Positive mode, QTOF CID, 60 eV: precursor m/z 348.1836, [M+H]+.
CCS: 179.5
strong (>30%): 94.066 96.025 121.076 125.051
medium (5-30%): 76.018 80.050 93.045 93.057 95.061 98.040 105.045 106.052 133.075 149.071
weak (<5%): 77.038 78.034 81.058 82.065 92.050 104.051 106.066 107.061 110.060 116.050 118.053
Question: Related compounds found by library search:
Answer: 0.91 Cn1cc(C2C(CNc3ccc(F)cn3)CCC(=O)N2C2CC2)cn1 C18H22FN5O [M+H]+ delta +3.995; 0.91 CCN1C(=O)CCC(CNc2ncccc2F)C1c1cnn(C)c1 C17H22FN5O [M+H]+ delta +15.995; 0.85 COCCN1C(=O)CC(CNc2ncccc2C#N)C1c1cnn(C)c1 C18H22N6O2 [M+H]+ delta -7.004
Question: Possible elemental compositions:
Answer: C17H22FN5O2 (+1.6 ppm), C15H21F4N5 (+8.7 ppm), C14H23F6N3 (-9.5 ppm); 40 CHNOPSFCl formulas within 10 ppm
Question: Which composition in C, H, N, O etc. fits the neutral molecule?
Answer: C17H22FN5O2
Question: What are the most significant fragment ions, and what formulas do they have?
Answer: 125.051 C6H6FN2+, 121.076 C7H9N2+, 96.025 C5H3FN+
Question: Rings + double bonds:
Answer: 9
Question: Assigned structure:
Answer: COCCN1C(=O)CC(CNc2ccc(F)cn2)C1c1cnn(C)c1
